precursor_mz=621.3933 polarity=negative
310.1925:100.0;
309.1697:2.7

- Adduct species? [2M-H]-
- Proposed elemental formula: C19H25N3O
- Determine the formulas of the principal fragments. 310.1925 C19H24N3O-
- MS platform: Bruker timsTOF Pro 2
- CE: 20 eV
- CCS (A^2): 250.0
